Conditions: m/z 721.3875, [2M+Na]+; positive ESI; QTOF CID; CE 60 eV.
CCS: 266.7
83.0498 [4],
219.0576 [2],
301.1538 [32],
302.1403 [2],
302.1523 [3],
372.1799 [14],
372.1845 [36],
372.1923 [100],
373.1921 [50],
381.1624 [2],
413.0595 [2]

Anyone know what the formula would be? C18H27N3O4. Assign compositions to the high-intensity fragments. 301.1538 C17H21N2O3+; 83.0498 C5H7O+. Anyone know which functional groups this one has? amide; methoxy; urea; benzene ring; piperazine. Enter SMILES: CCNC(=O)N1CCN(C(=O)C(C)OCc2cccc(OC)c2)CC1.
